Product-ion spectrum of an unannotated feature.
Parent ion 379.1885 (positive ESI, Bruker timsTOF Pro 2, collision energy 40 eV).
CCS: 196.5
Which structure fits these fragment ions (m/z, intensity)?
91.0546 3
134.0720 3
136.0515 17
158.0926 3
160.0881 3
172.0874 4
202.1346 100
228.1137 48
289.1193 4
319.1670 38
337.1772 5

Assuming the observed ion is [M+H]+, M is 379.1885 - 1.0073 = 378.1812 Da.
For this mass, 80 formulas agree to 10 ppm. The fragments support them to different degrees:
C11H24FN10O2P +1.8 ppm, 100%
C20H22N6O2 +2.1 ppm, 100%
C18H27N4O3P -2.3 ppm, 100%
C19H27ClN4O2 -2.7 ppm, 100%
Equal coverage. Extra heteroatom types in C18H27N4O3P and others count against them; C20H22N6O2 stands (+2.1 ppm, RDBE 13).
Proposed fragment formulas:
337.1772 C18H21N6O+, loss of ketene (C2H2O)
319.1670 C18H19N6+, loss of C2H4O2
289.1193 C16H13N6+, loss of C4H10O2
228.1137 C13H14N3O+, loss of C7H9N3O
202.1346 C12H16N3+, loss of C8H7N3O2
136.0515 C6H6N3O+, loss of C14H17N3O
134.0720 C7H8N3+, loss of C13H15N3O2
Observed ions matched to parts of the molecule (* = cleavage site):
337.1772 *Nc1cccnc1NC(=O)c1nc(C)n(-c2ccccc2C(C)C)n1
228.1137 *C(=O)c1nc(C)n(-c2ccccc2C(C)C)n1
202.1346 *c1nc(C)n(-c2ccccc2C(C)C)n1
Which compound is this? N-(3-acetamidopyridin-2-yl)-5-methyl-1-[2-(propan-2-yl)phenyl]-1H-1,2,4-triazole-3-carboxamide, C20H22N6O2, SMILES CC(=O)Nc1cccnc1NC(=O)c1nc(C)n(-c2ccccc2C(C)C)n1.
Isomers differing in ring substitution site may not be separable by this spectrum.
